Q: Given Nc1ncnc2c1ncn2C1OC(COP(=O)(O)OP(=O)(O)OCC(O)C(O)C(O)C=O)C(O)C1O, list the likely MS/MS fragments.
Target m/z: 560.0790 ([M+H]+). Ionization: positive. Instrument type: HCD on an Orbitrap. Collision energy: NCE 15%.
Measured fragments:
> 97.028|3 (C5H5O2+)
> 136.061|94 (C5H6N5+)
> 170.080|2
> 232.083|15 (C10H10N5O2+)
> 348.070|100 (C10H15N5O7P+)
> 428.038|5 (C10H16N5O10P2+)
